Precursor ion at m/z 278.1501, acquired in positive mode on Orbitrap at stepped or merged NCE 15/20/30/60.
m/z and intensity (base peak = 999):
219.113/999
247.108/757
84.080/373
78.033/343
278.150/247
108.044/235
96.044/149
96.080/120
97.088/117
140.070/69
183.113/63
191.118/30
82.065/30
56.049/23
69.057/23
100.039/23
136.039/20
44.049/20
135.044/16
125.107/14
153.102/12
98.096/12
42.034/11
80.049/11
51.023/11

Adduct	[M+H]+
Neutral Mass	277.1426
Precursor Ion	C14H20N3O3+
Fragments	247.108 C13H15N2O3+, 219.113 C12H15N2O2+, 108.044 C6H6NO+, 84.080 C5H10N+, 78.033 C5H4N+
Neutral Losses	CH5N (methylamine) to 247.108
Diagnostic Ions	84.080 = tetrahydropyridinium (piperidine type)
Formula	C14H19N3O3
Rdbe	7
Groups	amide; pyridine; piperidine
Smiles	c1ncccc1OCC(=O)N1CCCCC1C(=O)NC
